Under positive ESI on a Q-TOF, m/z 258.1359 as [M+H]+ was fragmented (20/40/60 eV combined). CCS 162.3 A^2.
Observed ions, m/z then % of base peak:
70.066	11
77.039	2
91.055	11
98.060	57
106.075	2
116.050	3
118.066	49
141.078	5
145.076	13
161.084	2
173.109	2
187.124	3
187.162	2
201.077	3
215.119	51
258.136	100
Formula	C13H15N5O
Smiles	Cc1ccc(-c2nnn(CC(=O)NC3CC3)n2)cc1
Name	N-cyclopropyl-2-[5-(4-methylphenyl)-2H-1,2,3,4-tetrazol-2-yl]acetamide
